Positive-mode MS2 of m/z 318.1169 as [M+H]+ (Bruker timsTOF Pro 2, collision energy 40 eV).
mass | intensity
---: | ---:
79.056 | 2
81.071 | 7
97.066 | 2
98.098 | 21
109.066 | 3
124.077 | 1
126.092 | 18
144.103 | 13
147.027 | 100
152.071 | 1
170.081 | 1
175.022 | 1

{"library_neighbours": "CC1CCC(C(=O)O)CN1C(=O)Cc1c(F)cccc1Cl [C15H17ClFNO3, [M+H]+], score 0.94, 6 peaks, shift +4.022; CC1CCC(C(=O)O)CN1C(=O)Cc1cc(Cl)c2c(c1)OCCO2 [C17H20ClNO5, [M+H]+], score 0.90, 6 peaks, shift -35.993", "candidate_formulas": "C12H22F3NOS2 (+0.4 ppm), C8H21FN5O3PS (+3.0 ppm), C17H19NO3S (+3.3 ppm), C9H23N3O5S2 (+5.4 ppm); 45 CHNOPSFCl formulas within 10 ppm", "formula": "C17H19NO3S", "fragments": "147.027 C9H7S+, 126.092 C7H12NO+, 98.098 C6H12N+", "smiles": "CC1CCC(C(=O)O)CN1C(=O)Cc1csc2ccccc12", "name": "1-[2-(1-benzothiophen-3-yl)acetyl]-6-methylpiperidine-3-carboxylic acid"}
